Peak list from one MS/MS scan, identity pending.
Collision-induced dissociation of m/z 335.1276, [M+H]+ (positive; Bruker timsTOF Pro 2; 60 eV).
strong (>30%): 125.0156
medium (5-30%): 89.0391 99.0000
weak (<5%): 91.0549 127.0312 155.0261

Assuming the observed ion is [M+H]+, M is 335.1276 - 1.0073 = 334.1203 Da.
Elemental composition C16H19ClN4O2 (+2.0 ppm, RDBE 9), picked from 74 formulas within 10 ppm.
Fragment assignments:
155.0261 C8H8ClO+, loss of C8H12N4O
125.0156 C7H6Cl+, loss of C9H14N4O2; chlorobenzyl
99.0000 C5H4Cl+, loss of C11H16N4O2
91.0549 C7H7+, loss of C9H13ClN4O2; benzyl/tropylium
89.0391 C7H5+, loss of C9H15ClN4O2
Proposed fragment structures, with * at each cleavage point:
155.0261 *Cc1cc(Cl)ccc1OC
125.0156 *Cc1cc(Cl)ccc1*
Everything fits 1-[(5-chloro-2-methoxyphenyl)methyl]-4-(1H-pyrazole-3-carbonyl)piperazine, C16H19ClN4O2, SMILES COc1ccc(Cl)cc1CN1CCN(C(=O)c2cc[nH]n2)CC1.
